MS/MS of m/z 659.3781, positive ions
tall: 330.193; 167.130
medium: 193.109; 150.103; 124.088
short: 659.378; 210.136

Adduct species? [2M+H]+
Which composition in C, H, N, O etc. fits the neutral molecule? C17H23N5O2
Assign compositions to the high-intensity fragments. 330.193 C17H24N5O2+; 193.109 C9H13N4O+; 167.130 C8H15N4+; 150.103 C8H12N3+; 124.088 C6H10N3+
Translate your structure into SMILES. CC(NC(=O)NC(C)c1nnc2n1CCCC2)c1cccc(O)c1
Instrument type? Bruker timsTOF Pro 2
CE: 20/40/60 eV combined
Collision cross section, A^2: 239.4
